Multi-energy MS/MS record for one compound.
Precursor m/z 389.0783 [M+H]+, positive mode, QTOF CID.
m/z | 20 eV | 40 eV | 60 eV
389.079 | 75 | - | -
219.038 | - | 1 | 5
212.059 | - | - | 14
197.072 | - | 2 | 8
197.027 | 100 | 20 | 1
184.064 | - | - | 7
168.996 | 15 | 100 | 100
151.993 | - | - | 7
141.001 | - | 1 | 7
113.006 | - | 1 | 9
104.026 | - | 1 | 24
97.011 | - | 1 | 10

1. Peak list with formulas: 168.996 C7H5O3S+, 104.026 C7H4O+
2. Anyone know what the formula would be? C16H15F3N2O4S
3. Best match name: 2-(ethanesulfonyl)-N-[6-(2,2,2-trifluoroethoxy)pyridin-3-yl]benzamide
4. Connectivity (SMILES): CCS(=O)(=O)c1ccccc1C(=O)Nc1ccc(OCC(F)(F)F)nc1
